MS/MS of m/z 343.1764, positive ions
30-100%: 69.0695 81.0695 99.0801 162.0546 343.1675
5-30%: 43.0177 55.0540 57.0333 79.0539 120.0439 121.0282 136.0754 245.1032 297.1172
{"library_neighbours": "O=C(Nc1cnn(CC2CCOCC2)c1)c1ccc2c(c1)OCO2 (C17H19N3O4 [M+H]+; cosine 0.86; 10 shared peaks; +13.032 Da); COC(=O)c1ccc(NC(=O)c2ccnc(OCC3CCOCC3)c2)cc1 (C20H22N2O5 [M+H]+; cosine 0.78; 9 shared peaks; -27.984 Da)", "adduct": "[M+H]+", "formula": "C18H22N4O3", "fragments": "245.1032 C12H13N4O2+; 162.0546 C9H8NO2+; 120.0439 C7H6NO+; 99.0801 C6H11O+; 81.0695 C6H9+; 69.0695 C5H9+; 57.0333 C3H5O+; 43.0177 C2H3O+", "smiles": "CC(=O)Nc1ccc(C(=O)Nc2cnn(CC3CCOCC3)c2)cc1", "instrument": "Orbitrap ID-X", "collision_energy": "45% (normalized)"}
